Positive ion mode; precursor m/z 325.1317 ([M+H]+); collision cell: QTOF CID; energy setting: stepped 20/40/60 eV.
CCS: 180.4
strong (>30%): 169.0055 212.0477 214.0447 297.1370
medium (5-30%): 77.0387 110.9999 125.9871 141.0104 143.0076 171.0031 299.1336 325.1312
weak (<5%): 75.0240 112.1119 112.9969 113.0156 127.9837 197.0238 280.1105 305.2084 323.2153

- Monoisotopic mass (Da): 324.1241
- Which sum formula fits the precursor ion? C16H22ClN2O3+
- Peak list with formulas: 297.1370 C15H22ClN2O2+; 212.0477 C10H11ClNO2+; 169.0055 C8H6ClO2+; 141.0104 C7H6ClO+; 77.0387 C6H5+
- Ion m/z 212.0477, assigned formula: C10H11ClNO2+
- Which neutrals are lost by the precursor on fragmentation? CO (carbon monoxide) to 297.1370
- Any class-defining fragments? 77.0387 = phenyl
- Composition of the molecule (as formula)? C16H21ClN2O3
- How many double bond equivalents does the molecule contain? 7
- Notes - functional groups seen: amide, lactam, methoxy, benzene ring, piperazine, aryl chloride
- Structure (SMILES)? COc1cc(C(=O)N2CCNC(=O)C2CC(C)C)ccc1Cl
- Name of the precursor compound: 4-(4-chloro-3-methoxybenzoyl)-3-(2-methylpropyl)piperazin-2-one
